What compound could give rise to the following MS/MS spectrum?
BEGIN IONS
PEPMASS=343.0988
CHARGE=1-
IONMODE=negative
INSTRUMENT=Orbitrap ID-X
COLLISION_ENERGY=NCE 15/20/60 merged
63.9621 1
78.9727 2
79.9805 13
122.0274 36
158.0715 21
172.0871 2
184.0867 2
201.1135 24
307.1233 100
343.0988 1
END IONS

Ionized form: [M+Cl]-. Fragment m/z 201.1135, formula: C11H13N4-. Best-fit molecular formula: C14H20N4O2S. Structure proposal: CCCS(=O)(=O)N1CCN(c2nc3ccccc3[nH]2)CC1.
